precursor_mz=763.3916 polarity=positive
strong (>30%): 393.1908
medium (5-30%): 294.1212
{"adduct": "[2M+Na]+", "formula": "C20H26N4O3", "name": "N-[2-(5-{5-oxo-1-[3-(propan-2-yl)phenyl]pyrrolidin-3-yl}-1,2,4-oxadiazol-3-yl)propan-2-yl]acetamide", "smiles": "CC(=O)NC(C)(C)c1noc(C2CC(=O)N(c3cccc(C(C)C)c3)C2)n1", "instrument": "Bruker timsTOF Pro 2", "collision_energy": "60 eV", "ccs": "269.9"}
